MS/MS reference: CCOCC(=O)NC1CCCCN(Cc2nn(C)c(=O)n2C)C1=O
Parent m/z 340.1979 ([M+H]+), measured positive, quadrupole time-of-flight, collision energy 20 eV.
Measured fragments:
DOMINANT [30-100%]: 126.0667 [C5H8N3O+]	340.1984 [C15H26N5O4+] | INTERMEDIATE [5-30%]: 209.1402 [C10H17N4O+]	266.1621 [C12H20N5O2+]	276.1459 [C13H18N5O2+] | MINOR [0-5%]: 294.1564 [C13H20N5O3+]	322.1883 [C15H24N5O3+]
